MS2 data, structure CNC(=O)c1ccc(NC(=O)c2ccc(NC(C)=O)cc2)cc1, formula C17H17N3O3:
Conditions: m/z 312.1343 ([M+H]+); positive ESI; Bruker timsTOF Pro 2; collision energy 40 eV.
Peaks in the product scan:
strong (>30%): 120.045 162.056
medium (5-30%): 121.030 92.051
weak (<5%): 116.050 185.074 104.026
CCS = 251.0
